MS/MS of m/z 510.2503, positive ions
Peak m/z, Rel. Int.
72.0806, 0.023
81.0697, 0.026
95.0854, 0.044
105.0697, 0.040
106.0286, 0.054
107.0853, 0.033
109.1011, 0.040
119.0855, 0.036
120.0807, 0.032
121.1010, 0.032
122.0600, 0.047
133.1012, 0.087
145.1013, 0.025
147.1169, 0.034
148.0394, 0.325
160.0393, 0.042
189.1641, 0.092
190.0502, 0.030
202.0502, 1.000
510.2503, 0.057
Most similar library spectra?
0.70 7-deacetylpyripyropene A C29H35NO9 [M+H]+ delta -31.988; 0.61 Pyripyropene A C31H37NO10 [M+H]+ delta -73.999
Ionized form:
[M+H]+
Possible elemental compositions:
C30H31N5O3 (+0.7 ppm), C19H42ClF2N5O2S2 (-1.2 ppm), C24H37Cl2N7O (-1.3 ppm), C21H37ClFN5O6 (+2.7 ppm), C29H35NO7 (+3.3 ppm); 110 CHNOPSFCl formulas within 5 ppm
Q: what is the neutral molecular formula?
C29H35NO7
What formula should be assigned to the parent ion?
C29H36NO7+
Fragmentation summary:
202.0502 C11H8NO3+; 189.1641 C14H21+; 160.0393 C9H6NO2+; 133.1012 C10H13+; 119.0855 C9H11+; 109.1011 C8H13+; 105.0697 C8H9+; 95.0854 C7H11+
Any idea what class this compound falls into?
Lipids and lipid-like molecules > Steroids and steroid derivatives
Substance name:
Pyripyropene O
Q: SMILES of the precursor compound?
CC(=O)OCC1(C)C(OC(C)=O)CCC2(C)C3Cc4c(cc(-c5cccnc5)oc4=O)OC3(C)CCC12
Reported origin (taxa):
Aspergillus fumigatus
Instrument:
Orbitrap ID-X
Which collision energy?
NCE 45
